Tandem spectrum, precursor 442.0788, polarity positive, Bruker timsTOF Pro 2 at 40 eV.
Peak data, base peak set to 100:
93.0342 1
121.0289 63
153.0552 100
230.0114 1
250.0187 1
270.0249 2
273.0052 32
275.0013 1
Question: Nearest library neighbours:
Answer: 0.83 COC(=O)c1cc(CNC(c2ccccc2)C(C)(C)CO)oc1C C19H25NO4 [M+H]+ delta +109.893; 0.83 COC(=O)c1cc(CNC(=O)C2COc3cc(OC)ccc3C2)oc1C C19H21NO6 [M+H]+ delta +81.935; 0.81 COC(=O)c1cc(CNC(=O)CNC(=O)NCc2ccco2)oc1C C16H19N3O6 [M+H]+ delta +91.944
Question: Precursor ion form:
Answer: [M+H]+
Question: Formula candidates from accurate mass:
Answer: C24H21Cl2NOS (-1.3 ppm), C19H15ClF3N3O4 (+2.7 ppm), C13H16N9O5PS (-4.0 ppm); 304 CHNOPSFCl formulas within 10 ppm
Question: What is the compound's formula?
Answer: C19H15ClF3N3O4
Question: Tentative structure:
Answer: COC(=O)c1cc(CNC(=O)c2cnn(-c3cccc(Cl)c3)c2C(F)(F)F)oc1C
